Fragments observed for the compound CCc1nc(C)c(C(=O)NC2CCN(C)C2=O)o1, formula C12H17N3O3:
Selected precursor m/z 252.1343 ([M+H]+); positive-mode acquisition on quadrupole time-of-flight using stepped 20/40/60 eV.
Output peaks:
strong (>30%): 82.0658 [C5H8N+] 98.0606 [C5H8NO+] 110.0608 [C6H8NO+] 112.0762 [C6H10NO+] 138.0557 [C7H8NO2+] 206.1296 [C11H16N3O+] 234.1249 [C12H16N3O2+] 252.1351 [C12H18N3O3+]
medium (5-30%): 113.0717 [C5H9N2O+] 137.0716 [C7H9N2O+] 141.0666 [C6H9N2O2+]
weak (<5%): 181.0983 [C9H13N2O2+]
